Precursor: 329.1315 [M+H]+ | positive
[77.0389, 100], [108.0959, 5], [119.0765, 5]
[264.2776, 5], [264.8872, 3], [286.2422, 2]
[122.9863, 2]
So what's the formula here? C18H20N2O2S
What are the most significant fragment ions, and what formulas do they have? 77.0389 C6H5+
Which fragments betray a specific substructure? 77.0389 = phenyl
Can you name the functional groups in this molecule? amide, benzene ring, thiophene
Which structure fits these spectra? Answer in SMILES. CCNC(=O)c1c(NC(=O)c2ccccc2)sc2c1CCCC2
Known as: 2-benzamido-N-ethyl-4,5,6,7-tetrahydro-1-benzothiophene-3-carboxamide
Which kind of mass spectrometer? Bruker timsTOF Pro 2
CE: 60 eV
Collision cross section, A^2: 249.5
